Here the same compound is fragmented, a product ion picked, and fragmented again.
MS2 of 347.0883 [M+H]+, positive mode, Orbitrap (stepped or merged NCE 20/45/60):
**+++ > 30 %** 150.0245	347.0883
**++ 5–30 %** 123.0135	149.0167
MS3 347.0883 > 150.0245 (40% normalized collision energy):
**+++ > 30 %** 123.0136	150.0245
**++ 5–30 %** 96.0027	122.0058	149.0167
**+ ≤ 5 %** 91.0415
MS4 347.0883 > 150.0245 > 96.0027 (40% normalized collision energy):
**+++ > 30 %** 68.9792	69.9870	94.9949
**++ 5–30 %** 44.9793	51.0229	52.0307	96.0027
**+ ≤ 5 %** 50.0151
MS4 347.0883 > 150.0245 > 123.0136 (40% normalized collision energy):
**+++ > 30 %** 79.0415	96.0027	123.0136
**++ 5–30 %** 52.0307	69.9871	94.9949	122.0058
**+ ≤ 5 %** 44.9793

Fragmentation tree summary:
C17H19N2O2S2+ -(C10H13O2S)-> C7H6N2S+ -(C2H2N2)-> C5H4S+
C17H19N2O2S2+ -(C10H13O2S)-> C7H6N2S+ -(CHN)-> C6H5NS+
formula	C17H18N2O2S2
smiles	Cc1cc(C)c(C)c(S(=O)(=O)Nc2ccc3ncsc3c2)c1C
